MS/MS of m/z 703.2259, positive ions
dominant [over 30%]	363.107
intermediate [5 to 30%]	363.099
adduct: [2M+Na]+
neutral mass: 340.1172
formula: C17H16N4O4
smiles: Cc1cc(C)n(-c2ccccc2CNC(=O)c2ccc([N+](=O)[O-])o2)n1
instrument: Bruker timsTOF Pro 2
collision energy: 20/40/60 eV combined
ccs: 250.1
